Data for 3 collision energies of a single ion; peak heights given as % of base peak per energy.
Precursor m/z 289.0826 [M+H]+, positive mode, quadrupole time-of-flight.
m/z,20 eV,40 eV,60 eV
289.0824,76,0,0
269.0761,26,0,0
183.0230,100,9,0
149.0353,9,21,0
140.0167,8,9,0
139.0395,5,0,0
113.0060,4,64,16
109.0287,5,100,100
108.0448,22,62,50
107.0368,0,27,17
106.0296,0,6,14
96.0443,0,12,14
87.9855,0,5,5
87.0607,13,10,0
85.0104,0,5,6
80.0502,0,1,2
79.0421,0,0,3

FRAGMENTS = 269.0761 C12H14FN2O2S+; 183.0230 C7H7N2O2S+; 149.0353 C7H5N2O2+; 87.0607 C5H8F+
FORMULA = C12H14F2N2O2S
SMILES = CCC(F)(F)CCSc1nnc(-c2ccoc2C)o1
